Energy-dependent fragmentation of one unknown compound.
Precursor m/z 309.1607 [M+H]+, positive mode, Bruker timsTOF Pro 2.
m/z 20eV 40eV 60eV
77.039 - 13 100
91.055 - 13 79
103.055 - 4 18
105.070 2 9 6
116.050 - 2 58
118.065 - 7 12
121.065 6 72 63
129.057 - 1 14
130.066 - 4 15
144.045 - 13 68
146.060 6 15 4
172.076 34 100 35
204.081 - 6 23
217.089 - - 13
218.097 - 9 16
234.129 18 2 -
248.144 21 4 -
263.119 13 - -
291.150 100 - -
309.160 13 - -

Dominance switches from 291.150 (C19H19N2O+) to 77.039 (C6H5+) across the collision energy range.
{"formula": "C19H20N2O2", "name": "1-ethyl-N-{[3-(hydroxymethyl)phenyl]methyl}-1H-indole-3-carboxamide", "smiles": "CCn1cc(C(=O)NCc2cccc(CO)c2)c2ccccc21"}
